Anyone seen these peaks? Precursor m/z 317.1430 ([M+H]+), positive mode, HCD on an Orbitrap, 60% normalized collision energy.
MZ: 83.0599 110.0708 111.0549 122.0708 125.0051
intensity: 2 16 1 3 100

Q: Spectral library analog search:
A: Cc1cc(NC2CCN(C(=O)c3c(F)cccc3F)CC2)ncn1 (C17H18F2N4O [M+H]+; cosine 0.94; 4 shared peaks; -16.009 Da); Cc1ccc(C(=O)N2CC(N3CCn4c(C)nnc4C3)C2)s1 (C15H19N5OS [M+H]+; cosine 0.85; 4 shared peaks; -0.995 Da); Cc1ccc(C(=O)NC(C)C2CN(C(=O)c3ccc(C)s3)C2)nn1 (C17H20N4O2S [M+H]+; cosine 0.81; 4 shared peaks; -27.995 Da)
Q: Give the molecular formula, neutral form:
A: C16H20N4OS
Q: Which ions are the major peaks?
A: 125.0051 C6H5OS+, 110.0708 C5H8N3+
Q: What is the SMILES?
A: Cc1csc(C(=O)N2CCC(Nc3cc(C)ncn3)CC2)c1
